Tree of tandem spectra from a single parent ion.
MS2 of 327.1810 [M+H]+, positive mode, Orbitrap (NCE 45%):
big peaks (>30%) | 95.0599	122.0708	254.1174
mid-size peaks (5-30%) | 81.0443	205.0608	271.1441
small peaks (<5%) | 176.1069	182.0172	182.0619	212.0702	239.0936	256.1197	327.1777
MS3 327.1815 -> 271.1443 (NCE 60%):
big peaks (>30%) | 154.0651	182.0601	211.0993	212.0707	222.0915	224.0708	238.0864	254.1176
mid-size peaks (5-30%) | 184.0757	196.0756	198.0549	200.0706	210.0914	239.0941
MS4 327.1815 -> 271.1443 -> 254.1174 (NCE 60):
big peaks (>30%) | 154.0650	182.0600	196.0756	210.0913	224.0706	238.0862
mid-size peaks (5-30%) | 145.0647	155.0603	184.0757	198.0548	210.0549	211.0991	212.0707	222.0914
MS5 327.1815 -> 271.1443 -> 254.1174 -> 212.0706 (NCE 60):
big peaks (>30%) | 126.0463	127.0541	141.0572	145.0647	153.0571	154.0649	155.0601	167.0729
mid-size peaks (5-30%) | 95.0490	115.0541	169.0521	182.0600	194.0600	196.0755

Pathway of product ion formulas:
C18H23N4O2+ -(C2H4N2)-> C16H19N2O2+ -(H3N)-> C16H16NO2+ -(C3H6)-> C13H10NO2+
formula: C18H22N4O2
smiles: CNc1nc(C)cc(C(=O)N2CCCCc3c(OC)cccc32)n1
